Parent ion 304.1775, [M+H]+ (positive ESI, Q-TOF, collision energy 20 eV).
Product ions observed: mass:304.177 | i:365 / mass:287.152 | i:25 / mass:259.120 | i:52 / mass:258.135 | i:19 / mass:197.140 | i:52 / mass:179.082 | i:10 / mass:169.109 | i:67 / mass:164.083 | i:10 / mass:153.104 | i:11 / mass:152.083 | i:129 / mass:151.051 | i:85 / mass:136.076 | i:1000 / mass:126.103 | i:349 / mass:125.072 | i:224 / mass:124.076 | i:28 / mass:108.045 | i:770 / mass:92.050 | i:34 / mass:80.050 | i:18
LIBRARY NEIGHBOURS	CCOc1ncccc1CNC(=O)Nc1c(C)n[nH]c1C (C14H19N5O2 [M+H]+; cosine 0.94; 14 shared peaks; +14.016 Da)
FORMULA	C15H21N5O2
SMILES	C(NC(=O)Nc1cnn(CCC)c1)c1cccnc1OCC
